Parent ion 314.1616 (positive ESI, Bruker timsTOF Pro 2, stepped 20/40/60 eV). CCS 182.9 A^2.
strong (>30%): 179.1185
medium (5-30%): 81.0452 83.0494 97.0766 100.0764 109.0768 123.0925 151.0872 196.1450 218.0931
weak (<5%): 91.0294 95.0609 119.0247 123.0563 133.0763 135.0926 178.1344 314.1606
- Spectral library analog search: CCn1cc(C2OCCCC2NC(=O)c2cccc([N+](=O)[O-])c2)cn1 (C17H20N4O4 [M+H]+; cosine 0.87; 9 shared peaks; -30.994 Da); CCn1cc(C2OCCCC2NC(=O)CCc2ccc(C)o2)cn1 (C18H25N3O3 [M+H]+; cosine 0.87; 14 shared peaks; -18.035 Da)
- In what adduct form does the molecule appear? [M+H]+
- Empirical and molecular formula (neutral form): C16H19N5O2
- Precursor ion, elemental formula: C16H20N5O2+
- Exercise: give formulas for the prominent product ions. 196.1450 C10H18N3O+; 179.1185 C10H15N2O+; 151.0872 C8H11N2O+; 123.0925 C7H11N2+; 109.0768 C6H9N2+; 100.0764 C5H10NO+; 83.0494 C5H7O+; 81.0452 C4H5N2+
- Deduced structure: CCn1cc(C2OCCCC2NC(=O)c2cc(C#N)c[nH]2)cn1
- Known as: 4-cyano-N-[(2R,3S)-2-(1-ethyl-1H-pyrazol-4-yl)oxan-3-yl]-1H-pyrrole-2-carboxamide
